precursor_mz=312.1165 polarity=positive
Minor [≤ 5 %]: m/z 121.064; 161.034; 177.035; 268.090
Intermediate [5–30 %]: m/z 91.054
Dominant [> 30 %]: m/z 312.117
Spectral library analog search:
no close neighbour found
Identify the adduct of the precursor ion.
[M+H]+
Molecular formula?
C17H17N3OS
Annotate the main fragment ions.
268.090 C15H14N3S+, 91.054 C7H7+
What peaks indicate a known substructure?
91.054 = benzyl/tropylium
Any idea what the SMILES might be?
OCCn1c(SCc2ccccc2)nnc1-c1ccccc1
What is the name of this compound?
2-[3-(benzylsulfanyl)-5-phenyl-4H-1,2,4-triazol-4-yl]ethanol
Instrument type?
Orbitrap ID-X
Energy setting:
NCE 20%
